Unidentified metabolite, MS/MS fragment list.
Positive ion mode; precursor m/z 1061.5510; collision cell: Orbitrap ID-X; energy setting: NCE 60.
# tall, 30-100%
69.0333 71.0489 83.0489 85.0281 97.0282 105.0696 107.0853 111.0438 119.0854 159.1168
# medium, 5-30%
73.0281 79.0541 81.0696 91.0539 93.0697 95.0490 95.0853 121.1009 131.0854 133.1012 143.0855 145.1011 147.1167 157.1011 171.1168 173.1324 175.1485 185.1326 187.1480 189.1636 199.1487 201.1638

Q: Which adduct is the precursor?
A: [M+H]+
Q: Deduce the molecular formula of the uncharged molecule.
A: C52H84O22
Q: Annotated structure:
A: CC1OC(OC2C(O)COC(OC3C(C)OC(OC4C(OC(=O)C56CCC(C)(C)CC5C5=CCC7C8(C)CC(O)C(O)C(C)(CO)C8C(O)CC7(C)C5(C)CC6)OCC(O)C4O)C(O)C3O)C2O)C(O)C(O)C1O
